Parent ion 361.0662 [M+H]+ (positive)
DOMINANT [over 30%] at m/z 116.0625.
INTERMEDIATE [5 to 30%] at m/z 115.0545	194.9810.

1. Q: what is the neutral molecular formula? C16H17BrN4O
2. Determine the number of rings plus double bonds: 10
3. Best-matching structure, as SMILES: c1ncn(C2CCN(C(=O)C3(c4ccccc4Br)CC3)C2)n1
4. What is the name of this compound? 1-{1-[1-(2-bromophenyl)cyclopropanecarbonyl]pyrrolidin-3-yl}-1H-1,2,4-triazole
5. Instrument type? Bruker timsTOF Pro 2
6. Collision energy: 40 eV
7. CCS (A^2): 171.5
